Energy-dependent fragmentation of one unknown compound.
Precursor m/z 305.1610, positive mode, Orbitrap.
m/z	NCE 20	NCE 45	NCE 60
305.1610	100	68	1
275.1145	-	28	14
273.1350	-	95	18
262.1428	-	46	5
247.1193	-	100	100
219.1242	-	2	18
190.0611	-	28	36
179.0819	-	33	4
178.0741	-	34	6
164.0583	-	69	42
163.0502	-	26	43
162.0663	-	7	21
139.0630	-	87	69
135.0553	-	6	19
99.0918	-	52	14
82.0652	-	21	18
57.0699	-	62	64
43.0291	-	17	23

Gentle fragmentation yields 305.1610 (C15H21N4O3+) as the main ion, while stronger fragmentation makes 247.1193 (C12H15N4O2+) the main ion.
1. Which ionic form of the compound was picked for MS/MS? [M+H]+
2. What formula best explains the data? C15H20N4O3
3. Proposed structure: COc1ccc(OC)c(Nc2nc(=O)c(C(C)(C)C)n[nH]2)c1
